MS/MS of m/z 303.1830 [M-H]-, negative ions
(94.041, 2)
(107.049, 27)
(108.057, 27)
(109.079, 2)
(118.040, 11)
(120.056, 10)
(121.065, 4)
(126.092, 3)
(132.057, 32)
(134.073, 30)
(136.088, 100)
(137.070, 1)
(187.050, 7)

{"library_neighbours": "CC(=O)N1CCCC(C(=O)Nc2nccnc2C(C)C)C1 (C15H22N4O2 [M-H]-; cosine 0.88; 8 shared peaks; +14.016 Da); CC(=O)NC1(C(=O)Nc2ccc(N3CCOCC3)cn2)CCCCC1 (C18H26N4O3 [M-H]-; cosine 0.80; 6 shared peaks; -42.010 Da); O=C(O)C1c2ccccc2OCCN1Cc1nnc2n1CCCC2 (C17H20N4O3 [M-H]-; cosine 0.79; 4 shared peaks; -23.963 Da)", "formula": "C16H24N4O2", "smiles": "C1C(C(=O)Nc2nccnc2C(C)C)CC(=O)N1C(C)(C)C", "name": "1-tert-butyl-5-oxo-N-[3-(propan-2-yl)pyrazin-2-yl]pyrrolidine-3-carboxamide", "instrument": "Bruker timsTOF Pro 2", "collision_energy": "60 eV", "ccs": "180.1"}
